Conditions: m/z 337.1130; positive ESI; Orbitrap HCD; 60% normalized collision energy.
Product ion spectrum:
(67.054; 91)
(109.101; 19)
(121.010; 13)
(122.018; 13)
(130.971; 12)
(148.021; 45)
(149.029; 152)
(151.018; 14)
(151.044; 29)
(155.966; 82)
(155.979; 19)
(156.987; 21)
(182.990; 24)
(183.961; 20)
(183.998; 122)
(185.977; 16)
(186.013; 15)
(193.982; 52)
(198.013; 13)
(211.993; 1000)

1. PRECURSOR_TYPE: [M+H]+
2. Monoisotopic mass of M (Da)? 336.1063
3. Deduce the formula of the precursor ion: C17H22ClN2OS+
4. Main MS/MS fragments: 211.993 C9H7ClNOS+; 193.982 C9H5ClNS+; 183.998 C8H7ClNS+; 155.966 C6H3ClNS+; 149.029 C8H7NS+; 148.021 C8H6NS+; 67.054 C5H7+
5. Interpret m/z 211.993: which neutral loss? C8H15N
6. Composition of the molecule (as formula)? C17H21ClN2OS
7. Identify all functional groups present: amide; thiophene; aryl chloride
8. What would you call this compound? 2-CHLORO-N-[2-(CYCLOHEX-1-EN-1-YL)ETHYL]-4-ETHYL-4H-THIENO[3,2-B]PYRROLE-5-CARBOXAMIDE
9. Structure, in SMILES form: CCn1c(C(=O)NCCC2=CCCCC2)cc2sc(Cl)cc21
